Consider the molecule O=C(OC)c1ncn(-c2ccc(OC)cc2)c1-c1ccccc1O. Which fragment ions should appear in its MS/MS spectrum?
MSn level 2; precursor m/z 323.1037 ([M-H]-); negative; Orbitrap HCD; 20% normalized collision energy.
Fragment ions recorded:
**Abundant, above 30% of base peak** 323.1035
**Less abundant, 5-30%** 291.0771,276.0536,261.0664,185.0349
